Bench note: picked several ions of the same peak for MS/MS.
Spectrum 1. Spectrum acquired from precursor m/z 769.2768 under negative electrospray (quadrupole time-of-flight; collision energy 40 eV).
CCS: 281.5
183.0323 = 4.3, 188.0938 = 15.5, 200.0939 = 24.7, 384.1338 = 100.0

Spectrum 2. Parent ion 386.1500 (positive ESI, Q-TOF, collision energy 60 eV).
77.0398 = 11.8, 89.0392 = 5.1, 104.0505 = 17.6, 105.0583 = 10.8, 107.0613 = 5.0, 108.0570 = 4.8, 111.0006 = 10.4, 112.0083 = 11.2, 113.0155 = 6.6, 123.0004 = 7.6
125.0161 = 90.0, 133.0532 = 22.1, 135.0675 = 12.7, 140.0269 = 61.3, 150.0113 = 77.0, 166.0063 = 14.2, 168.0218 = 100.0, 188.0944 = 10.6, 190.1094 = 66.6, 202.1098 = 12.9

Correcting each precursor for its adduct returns 385.1420 from 769.2768 as [2M-H]-; 385.1427 from 386.1500 as [M+H]+.
Formula	C18H20ClN7O
Fragments	from the [2M-H]- precursor, 384.1338 C18H19ClN7O-, 200.0939 C10H10N5-, 188.0938 C9H10N5-, 183.0323 C8H8ClN2O-
Smiles	CCc1nnc(C2CN(C(=O)c3ccc(Cl)cc3NC)Cc3c[nH]nc32)[nH]1
